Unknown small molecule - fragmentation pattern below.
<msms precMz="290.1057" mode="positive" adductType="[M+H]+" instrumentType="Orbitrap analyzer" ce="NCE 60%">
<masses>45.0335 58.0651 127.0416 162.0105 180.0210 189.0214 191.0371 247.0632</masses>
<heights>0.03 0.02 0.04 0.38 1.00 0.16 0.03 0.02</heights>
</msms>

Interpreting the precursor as [M+H]+ gives M = 290.1057 - 1.0073, i.e. 289.0984 Da.
5 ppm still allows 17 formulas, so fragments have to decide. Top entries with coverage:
C10H13F2N5O3 -0.8 ppm, 100%
C15H16ClN3O +0.8 ppm, 100%
C14H16N3O2P +1.4 ppm, 100%
Both C15H16ClN3O and C10H13F2N5O3 account for the product ions equally. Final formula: C15H16ClN3O (+0.8 ppm, RDBE 9).
Product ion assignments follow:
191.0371 C10H8ClN2+, loss of C5H9NO
189.0214 C10H6ClN2+, loss of C5H11NO
162.0105 C9H5ClN+, loss of C6H12N2O
127.0416 C9H5N+, loss of C6H12ClN2O
Result: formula C15H16ClN3O, SMILES CN1CCN(C(=O)c2cc(Cl)c3ccccc3n2)CC1
